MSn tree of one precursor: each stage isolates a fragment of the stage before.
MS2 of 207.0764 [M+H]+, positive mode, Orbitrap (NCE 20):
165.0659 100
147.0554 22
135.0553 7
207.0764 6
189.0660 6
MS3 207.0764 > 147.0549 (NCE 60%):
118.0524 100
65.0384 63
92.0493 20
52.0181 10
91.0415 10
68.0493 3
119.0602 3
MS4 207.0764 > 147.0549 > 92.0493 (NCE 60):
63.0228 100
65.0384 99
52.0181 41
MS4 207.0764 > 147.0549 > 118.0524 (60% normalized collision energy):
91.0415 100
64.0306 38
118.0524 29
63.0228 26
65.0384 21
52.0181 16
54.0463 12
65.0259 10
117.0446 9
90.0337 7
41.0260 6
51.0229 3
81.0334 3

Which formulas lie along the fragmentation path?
C10H11N2O3+ -(C2H4O2)-> C8H7N2O+ -(C2HNO)-> C6H6N+
C10H11N2O3+ -(C2H4O2)-> C8H7N2O+ -(CHO)-> C7H6N2+
Q: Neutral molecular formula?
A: C10H10N2O3
Q: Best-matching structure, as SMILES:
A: c12cc(C(=O)O)ccc1NCCC(=O)N2
